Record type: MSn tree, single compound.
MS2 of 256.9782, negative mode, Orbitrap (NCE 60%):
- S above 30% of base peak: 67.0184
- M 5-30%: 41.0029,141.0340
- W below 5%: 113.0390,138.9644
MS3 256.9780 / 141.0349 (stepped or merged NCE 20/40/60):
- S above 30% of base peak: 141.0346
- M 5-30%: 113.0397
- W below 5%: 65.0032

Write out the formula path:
C11H7Cl2O3-, minus CH2Cl2O2 gives C10H5O-
1. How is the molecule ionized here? [M-H]-
2. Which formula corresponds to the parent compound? C11H8Cl2O3
3. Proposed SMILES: c1(C(=O)C2CC2C(=O)O)ccc(Cl)c(Cl)c1
